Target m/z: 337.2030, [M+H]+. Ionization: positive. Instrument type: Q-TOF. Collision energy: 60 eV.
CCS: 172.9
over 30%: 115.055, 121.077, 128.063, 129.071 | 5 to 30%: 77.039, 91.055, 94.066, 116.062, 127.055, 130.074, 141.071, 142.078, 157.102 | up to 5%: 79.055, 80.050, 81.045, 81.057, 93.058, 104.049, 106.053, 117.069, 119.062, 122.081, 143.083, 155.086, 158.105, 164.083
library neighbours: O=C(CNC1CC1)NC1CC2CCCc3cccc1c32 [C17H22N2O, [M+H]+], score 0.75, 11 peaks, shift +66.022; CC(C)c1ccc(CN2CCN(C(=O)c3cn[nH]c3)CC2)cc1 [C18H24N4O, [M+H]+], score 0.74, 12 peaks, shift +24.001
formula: C20H24N4O
fragments: 129.071 C10H9+, 121.077 C7H9N2+, 115.055 C9H7+
smiles: O=C(NCC1CC12CCc1ccccc12)NC1CCc2[nH]ncc2C1
